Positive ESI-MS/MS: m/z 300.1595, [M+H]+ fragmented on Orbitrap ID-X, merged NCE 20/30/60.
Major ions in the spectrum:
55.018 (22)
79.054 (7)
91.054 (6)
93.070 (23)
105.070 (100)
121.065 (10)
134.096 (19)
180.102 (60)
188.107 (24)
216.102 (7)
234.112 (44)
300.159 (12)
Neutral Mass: 299.1521
Precursor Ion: C18H22NO3+
Fragments: 234.112 C13H16NO3+, 188.107 C12H14NO+, 180.102 C10H14NO2+, 134.096 C9H12N+, 121.065 C8H9O+, 105.070 C8H9+, 93.070 C7H9+, 55.018 C3H3O+
Diagnostic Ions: 91.054 = benzyl/tropylium
Formula: C18H21NO3
Rdbe: 9
Groups: carboxylic acid, amide, benzene ring
Smiles: O=C(O)CN(CCc1ccccc1)C(=O)C1CC2C=CC1C2
